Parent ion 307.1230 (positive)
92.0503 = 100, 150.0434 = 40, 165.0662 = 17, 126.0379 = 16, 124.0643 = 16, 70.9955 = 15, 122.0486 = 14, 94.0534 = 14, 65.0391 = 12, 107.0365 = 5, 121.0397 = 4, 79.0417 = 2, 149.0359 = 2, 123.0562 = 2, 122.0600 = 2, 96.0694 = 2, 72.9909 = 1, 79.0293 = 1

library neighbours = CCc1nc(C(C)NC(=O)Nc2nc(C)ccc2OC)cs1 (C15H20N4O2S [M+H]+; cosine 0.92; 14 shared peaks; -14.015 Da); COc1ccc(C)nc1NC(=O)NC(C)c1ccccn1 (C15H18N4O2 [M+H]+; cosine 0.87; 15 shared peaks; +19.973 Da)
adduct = [M+H]+
formula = C14H18N4O2S
fragments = 165.0662 C8H9N2O2+, 150.0434 C7H6N2O2+, 126.0379 C6H8NS+, 124.0643 C6H8N2O+, 92.0503 C6H6N+
smiles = CCc1nc(CNC(=O)Nc2nc(C)ccc2OC)cs1
instrument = Bruker timsTOF Pro 2
collision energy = 60 eV
ccs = 168.7
